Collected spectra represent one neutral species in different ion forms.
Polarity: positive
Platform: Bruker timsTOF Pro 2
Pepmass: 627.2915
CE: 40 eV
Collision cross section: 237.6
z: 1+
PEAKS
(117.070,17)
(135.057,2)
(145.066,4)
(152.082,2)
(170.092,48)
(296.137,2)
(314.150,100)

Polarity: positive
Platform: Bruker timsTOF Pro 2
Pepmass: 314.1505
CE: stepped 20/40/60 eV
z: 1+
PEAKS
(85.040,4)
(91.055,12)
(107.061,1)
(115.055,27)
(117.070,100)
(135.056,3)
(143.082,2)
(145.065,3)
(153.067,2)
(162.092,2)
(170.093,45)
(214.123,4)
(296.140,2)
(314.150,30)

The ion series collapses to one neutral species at 313.1421 from 627.2915 as [2M+H]+, 313.1432 from 314.1505 as [M+H]+.
1. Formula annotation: C17H19N3O3
2. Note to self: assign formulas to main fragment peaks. from the [M+H]+ precursor, 214.123 C14H16NO+; 170.093 C7H12N3O2+; 117.070 C9H9+; 115.055 C9H7+; 91.055 C7H7+
3. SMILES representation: O=C(NC1COCC1Oc1cn[nH]c1)C1Cc2ccccc2C1
